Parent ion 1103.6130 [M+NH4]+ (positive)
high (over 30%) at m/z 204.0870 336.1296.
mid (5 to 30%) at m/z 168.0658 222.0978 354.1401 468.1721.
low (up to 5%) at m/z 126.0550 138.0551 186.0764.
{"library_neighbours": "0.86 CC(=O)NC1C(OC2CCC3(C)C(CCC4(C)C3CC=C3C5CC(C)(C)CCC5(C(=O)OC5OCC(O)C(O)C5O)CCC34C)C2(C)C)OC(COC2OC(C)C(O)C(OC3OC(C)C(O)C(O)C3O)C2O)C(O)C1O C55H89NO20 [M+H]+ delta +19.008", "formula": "C54H87NO21", "fragments": "468.1721 C18H30NO13+; 204.0870 C8H14NO5+", "diagnostic_ions": "204.0870 = HexNAc oxonium", "rdbe": "12", "class": "Prenol lipids / Terpene glycosides", "groups": "ester; amide; alcohol; glycoside", "smiles": "CC(=O)NC1C(OC2CCC3(C)C(CCC4(C)C3CC=C3C5CC(C)(C)CCC5(C(=O)OC5OC(CO)C(O)C(O)C5O)CCC34C)C2(C)C)OC(COC2OCC(O)C(O)C2OC2OCC(O)C(O)C2O)C(O)C1O", "instrument": "Orbitrap ID-X", "collision_energy": "NCE 20"}
